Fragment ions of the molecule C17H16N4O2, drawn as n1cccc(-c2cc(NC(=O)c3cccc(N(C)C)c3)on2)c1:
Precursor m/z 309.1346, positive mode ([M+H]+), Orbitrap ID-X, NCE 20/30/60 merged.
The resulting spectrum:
Product m/z	int
148.0755	100
309.1345	91
120.0806	35
105.0445	13
205.0971	12
79.0413	10
135.0551	8
42.0337	7
151.0627	6
79.0539	6
147.0915	5
121.0394	5
163.0500	5
138.0912	5
107.0601	5
132.0680	4
80.0491	4
105.0571	4
166.0862	3
266.1287	2
